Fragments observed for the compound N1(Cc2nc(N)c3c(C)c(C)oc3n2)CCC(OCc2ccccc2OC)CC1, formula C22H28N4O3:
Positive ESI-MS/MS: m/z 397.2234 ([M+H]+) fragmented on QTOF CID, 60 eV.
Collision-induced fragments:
strong (>30%): 91.055 176.082
medium (5-30%): 93.070 121.065 135.056 149.071
weak (<5%): 77.039 107.061
